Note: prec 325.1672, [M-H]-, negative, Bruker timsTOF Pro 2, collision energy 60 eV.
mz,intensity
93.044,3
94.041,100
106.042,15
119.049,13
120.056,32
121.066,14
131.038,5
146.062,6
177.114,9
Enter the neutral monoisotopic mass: 326.1743
Determine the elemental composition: C18H22N4O2
Which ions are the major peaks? 177.114 C9H13N4-; 146.062 C9H8NO-; 121.066 C8H9O-; 120.056 C6H6N3-; 119.049 C8H7O-; 106.042 C5H4N3-; 94.041 C4H4N3-
Assigned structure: CCc1ccc(C(=O)N2CCC(Nc3cccnn3)CC2)c(O)c1
What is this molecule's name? 5-ethyl-2-{4-[(pyridazin-3-yl)amino]piperidine-1-carbonyl}phenol
